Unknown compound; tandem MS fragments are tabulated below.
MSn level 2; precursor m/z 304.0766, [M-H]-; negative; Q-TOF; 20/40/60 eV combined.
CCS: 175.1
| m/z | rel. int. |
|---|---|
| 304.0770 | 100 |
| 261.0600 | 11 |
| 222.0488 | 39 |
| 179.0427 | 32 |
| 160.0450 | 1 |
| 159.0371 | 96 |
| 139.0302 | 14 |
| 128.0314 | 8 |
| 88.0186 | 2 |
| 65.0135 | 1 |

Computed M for [M-H]-: 304.0766 + 1.0073 = 305.0839
formula_candidates=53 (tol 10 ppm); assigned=C12H9F2N7O; error=+0.7 ppm; rdbe=11
Subformula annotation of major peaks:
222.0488 C10H6F2N3O-, loss of C2H2N4
179.0427 C9H5F2N2-, loss of C3H3N5O
139.0302 C9H3N2-, loss of C3H5F2N5O
Observed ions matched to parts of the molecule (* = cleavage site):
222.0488 *NC(=O)c1ccn(-c2ccc(F)cc2F)n1
179.0427 *c1ccn(-c2ccc(F)cc2F)n1
Taken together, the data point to O=C(NCc1nnn[nH]1)c1ccn(-c2ccc(F)cc2F)n1 (C12H9F2N7O).
